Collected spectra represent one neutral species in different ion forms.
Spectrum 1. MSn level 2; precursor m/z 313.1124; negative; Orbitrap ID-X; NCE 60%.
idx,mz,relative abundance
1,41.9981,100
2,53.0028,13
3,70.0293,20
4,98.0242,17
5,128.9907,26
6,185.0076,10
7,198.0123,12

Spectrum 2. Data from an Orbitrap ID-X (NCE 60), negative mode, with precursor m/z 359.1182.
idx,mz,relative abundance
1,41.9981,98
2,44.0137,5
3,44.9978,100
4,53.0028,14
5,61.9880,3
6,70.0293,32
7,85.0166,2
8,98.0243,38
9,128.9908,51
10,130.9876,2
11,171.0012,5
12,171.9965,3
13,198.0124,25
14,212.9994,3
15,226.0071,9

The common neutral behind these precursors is 314.1197 from 313.1124 as [M-H]-; 314.1200 from 359.1182 as [M+HCOO]-.
{"formula": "C15H20ClFN2O2", "fragments": "from the [M-H]- precursor, 128.9907 C6H3ClF-, 98.0242 C4H4NO2-, 70.0293 C3H4NO-, 53.0028 C3HO-, 41.9981 CNO-", "smiles": "O=C(NC(CO)CN1CCCCC1)c1cc(F)cc(Cl)c1"}
